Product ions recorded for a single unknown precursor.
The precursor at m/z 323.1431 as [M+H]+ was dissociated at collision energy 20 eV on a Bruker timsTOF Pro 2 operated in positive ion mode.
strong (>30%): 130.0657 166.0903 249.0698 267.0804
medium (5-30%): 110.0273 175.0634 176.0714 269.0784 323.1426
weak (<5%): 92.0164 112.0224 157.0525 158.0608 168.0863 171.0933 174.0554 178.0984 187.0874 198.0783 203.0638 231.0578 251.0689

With [M+H]+ as the ion type, we get M = 323.1431 - 1.0073 = 322.1358.
For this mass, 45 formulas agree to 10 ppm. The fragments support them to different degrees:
C16H20ClFN4 -0.7 ppm, 72%
C16H22N2O3S +2.2 ppm, 96%
C17H15FN6 +5.0 ppm, 87%
C9H19FN8O2S +7.0 ppm, 74%
m/z 92.0164 fits C16H22N2O3S (as C2H6NOS+) and rules out C17H15FN6.
In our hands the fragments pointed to C16H22N2O3S: +2.2 ppm, RDBE 7.
With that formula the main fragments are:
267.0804 C12H15N2O3S+, loss of butene (C4H8)
249.0698 C12H13N2O2S+, loss of C4H10O
187.0874 C11H11N2O+, loss of C5H12O2S
166.0903 C6H16NO2S+, loss of C10H7NO
158.0608 C10H8NO+, loss of C6H15NO2S
130.0657 C9H8N+, loss of C7H15NO3S; indolylmethyl (quinolinium)
110.0273 C2H8NO2S+, loss of C14H15NO
92.0164 C2H6NOS+, loss of C14H17NO2
What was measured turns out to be CC(C)(C)S(=O)(=O)CCNC(=O)Cc1c[nH]c2ccccc12, i.e. C16H22N2O3S.
